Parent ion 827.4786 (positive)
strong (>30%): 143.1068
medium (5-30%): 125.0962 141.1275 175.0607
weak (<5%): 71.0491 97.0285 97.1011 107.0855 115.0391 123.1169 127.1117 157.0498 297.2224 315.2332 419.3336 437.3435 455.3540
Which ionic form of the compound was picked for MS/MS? [M+H]+. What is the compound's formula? C43H70O15. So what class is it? Steroids and steroid derivatives / Steroidal glycosides. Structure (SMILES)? C(C)(C)(O)C1CCC(C)(C2C(O)CC3(C)C4CC(OC5OC(CO)C(O)C(O)C5O)C5C(C)(C)C(OC6OCC(O)C(OC(C)=O)C6O)CCC56CC46CCC23C)O1. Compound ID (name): Isoastragaloside II. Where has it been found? Astragalus mongholicus, Astragalus membranaceus, among others. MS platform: Orbitrap ID-X. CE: NCE 15%.
